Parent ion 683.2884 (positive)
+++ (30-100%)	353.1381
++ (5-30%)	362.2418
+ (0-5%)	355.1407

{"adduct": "[2M+Na]+", "formula": "C17H19FN4O2", "fragments": "353.1381 C17H19FN4NaO2+", "rdbe": "10", "instrument": "Bruker timsTOF Pro 2", "collision_energy": "20 eV", "ccs": "257.0"}
